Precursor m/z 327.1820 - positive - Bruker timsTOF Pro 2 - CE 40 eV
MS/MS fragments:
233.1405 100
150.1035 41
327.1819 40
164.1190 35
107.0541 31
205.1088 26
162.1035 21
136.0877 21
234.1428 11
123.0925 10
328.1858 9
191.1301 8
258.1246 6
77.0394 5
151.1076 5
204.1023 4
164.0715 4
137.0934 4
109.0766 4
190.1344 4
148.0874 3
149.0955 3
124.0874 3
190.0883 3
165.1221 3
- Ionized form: [M+H]+
- neutral_monoisotopic_mass: 326.1743
- Formula, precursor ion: C18H23N4O2+
- Annotate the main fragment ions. 233.1405 C12H17N4O+; 205.1088 C10H13N4O+; 191.1301 C10H15N4+; 164.1190 C9H14N3+; 162.1035 C9H12N3+; 150.1035 C8H12N3+; 136.0877 C7H10N3+; 77.0394 C6H5+
- Formula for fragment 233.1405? C12H17N4O+
- Which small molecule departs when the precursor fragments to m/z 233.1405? C6H6O
- Diagnostic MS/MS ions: 77.0394 = phenyl
- Which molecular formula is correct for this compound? C18H22N4O2
- Unsaturation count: 10
- Substructures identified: aniline nitrogen; carbamate; benzene ring; pyrimidine
- What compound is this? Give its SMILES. Cc1ncc(C)c(N2CCCN(C(=O)Oc3ccccc3)CC2)n1
